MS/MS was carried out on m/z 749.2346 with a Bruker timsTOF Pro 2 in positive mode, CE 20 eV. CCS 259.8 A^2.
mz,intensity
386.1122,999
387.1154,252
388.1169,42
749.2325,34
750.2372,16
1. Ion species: [2M+Na]+
2. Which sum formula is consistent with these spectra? C20H17N3O4
